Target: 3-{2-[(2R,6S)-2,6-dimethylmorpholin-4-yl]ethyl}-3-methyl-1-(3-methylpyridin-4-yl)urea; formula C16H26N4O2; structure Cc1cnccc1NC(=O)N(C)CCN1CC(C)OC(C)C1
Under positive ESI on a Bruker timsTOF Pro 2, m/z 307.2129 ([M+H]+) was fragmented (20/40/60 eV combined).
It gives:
84.0817=3(C5H10N+) 92.0502=5(C6H6N+) 107.0611=3(C6H7N2+) 116.1075=4(C6H14NO+) 119.0245=2(C6H3N2O+) 135.0558=100(C7H7N2O+) 142.1232=52(C8H16NO+) 173.1654=74(C9H21N2O+) 192.1136=81(C10H14N3O+) 307.2140=8(C16H27N4O2+)
